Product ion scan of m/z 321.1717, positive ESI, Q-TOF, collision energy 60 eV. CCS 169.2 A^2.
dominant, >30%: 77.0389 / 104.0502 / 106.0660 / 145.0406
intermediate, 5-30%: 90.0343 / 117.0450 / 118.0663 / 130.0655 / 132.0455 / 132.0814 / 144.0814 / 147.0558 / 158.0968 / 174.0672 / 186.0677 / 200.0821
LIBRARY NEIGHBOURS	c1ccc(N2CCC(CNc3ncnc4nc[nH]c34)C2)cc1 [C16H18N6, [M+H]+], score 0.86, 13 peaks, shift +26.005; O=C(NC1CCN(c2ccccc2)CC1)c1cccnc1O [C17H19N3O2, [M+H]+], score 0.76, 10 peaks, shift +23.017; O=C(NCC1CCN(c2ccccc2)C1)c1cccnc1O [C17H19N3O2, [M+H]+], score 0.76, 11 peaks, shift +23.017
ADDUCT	[M+H]+
NEUTRAL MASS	320.1637
CANDIDATE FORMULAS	C16H29FOS2 (+0.1 ppm), C13H25ClF4N2 (+0.6 ppm), C19H20N4O (+2.2 ppm), C16H30ClO2P (-8.7 ppm); 30 CHNOPSFCl formulas within 10 ppm
FORMULA	C19H20N4O
FRAGMENTS	200.0821 C11H10N3O+, 186.0677 C10H8N3O+, 145.0406 C8H5N2O+, 144.0814 C10H10N+, 118.0663 C8H8N+, 106.0660 C7H8N+, 104.0502 C7H6N+, 77.0389 C6H5+
SMILES	O=c1[nH]c(NCC2CCN(c3ccccc3)C2)nc2ccccc12
